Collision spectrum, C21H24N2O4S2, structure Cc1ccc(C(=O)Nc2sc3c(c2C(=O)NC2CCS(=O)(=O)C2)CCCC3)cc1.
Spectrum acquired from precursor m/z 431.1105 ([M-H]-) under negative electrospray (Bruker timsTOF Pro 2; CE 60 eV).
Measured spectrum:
63.962 ... 116
78.986 ... 231
91.055 ... 108
125.043 ... 163
133.066 ... 168
134.061 ... 106
150.002 ... 425
150.038 ... 140
151.046 ... 1000
160.077 ... 505
178.033 ... 773
188.107 ... 100
242.064 ... 273
267.059 ... 599
270.095 ... 404
295.090 ... 625
CCS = 206.7
